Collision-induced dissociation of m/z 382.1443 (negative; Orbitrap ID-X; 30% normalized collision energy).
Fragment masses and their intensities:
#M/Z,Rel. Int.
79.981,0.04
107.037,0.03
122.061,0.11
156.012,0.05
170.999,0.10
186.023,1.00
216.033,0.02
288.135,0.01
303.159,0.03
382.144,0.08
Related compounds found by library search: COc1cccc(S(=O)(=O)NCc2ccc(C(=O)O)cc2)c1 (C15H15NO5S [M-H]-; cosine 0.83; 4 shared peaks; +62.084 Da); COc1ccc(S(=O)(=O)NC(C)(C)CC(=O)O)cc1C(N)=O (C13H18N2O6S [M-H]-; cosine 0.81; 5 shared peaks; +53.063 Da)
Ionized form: [M-H]-
From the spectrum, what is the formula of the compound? C17H25N3O5S
Precursor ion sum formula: C17H24N3O5S-
What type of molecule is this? Benzenesulfonamides
Which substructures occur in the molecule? amide; methoxy; tertiary amine; sulfonamide; benzene ring; pyrrolidine
Output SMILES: C(NC(=O)c1cc(S(N)(=O)=O)cc(OC)c1OC)C1CCCN1CC=C
Which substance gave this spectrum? Veralipride
